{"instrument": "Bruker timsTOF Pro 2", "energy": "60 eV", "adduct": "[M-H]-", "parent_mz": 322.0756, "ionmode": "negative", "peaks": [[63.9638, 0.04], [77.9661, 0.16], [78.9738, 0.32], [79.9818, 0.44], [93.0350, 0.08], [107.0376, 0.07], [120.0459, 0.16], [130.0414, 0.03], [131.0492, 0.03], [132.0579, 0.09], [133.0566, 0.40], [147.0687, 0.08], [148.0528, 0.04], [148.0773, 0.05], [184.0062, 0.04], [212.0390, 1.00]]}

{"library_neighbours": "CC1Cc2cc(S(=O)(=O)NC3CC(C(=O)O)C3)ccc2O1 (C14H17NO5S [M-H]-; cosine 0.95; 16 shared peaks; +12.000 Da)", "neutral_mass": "323.0827", "candidate_formulas": "C15H17NO5S (+0.4 ppm), C12H19Cl2F4N (-0.6 ppm), C10H12F3N5O4 (-3.9 ppm), C16H18FNOS2 (+4.6 ppm), C11H13N7O3S (+8.7 ppm); 64 CHNOPSFCl formulas within 10 ppm", "formula": "C15H17NO5S", "fragments": "212.0390 C9H10NO3S-, 184.0062 C7H6NO3S-, 132.0579 C9H8O-, 107.0376 C6H5NO-, 93.0350 C6H5O-, 79.9818 H2NO2S-, 78.9738 HNO2S-, 77.9661 NO2S-", "smiles": "CC1Cc2cc(S(=O)(=O)NC3C=CC(C(=O)O)C3)ccc2O1", "name": "4-(2-methyl-2,3-dihydro-1-benzofuran-5-sulfonamido)cyclopent-2-ene-1-carboxylic acid"}
